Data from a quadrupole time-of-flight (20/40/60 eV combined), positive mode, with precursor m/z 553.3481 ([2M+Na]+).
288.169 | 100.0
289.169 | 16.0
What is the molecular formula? C14H23N3O2
Structure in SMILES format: CC(CO)(NC(=O)Cc1ccn[nH]1)C1CCCCC1
